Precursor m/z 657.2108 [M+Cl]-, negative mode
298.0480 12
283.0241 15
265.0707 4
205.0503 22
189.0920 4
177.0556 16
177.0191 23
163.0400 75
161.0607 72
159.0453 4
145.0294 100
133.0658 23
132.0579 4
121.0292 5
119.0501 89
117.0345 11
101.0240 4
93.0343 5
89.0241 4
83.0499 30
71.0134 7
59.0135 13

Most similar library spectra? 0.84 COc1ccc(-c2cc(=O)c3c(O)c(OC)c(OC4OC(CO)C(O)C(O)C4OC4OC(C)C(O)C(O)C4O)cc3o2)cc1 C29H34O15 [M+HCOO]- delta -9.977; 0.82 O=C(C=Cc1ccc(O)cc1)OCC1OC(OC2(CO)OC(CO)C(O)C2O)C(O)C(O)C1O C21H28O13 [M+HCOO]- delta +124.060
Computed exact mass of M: 622.2414
Identify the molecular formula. C34H38O11
Which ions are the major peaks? 205.0503 C11H9O4-, 177.0191 C9H5O4-, 163.0400 C9H7O3-, 161.0607 C10H9O2-, 145.0294 C9H5O2-, 133.0658 C9H9O-, 119.0501 C8H7O-, 83.0499 C5H7O-
Class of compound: Linear diarylheptanoids
Output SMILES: O=C(CCc1ccc(O)cc1)CC(CCc1ccc(O)cc1)OC1OC(COC(=O)C=Cc2ccc(O)cc2)C(O)C(O)C1O
Instrument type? Orbitrap ID-X
Which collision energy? NCE 60%
